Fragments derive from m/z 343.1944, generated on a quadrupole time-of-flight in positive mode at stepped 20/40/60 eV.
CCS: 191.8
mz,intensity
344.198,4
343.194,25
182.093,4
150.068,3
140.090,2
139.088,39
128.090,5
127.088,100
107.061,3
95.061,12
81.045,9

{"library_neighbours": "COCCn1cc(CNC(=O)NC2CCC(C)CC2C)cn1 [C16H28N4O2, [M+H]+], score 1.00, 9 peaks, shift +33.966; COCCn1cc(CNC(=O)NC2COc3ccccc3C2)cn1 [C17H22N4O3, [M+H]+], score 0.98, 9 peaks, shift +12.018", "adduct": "[M+H]+", "neutral_mass": "342.1867", "formula": "C16H24F2N4O2", "smiles": "COCCn1cc(CNC(=O)NC2CCC3(CC2)CC3(F)F)cn1"}
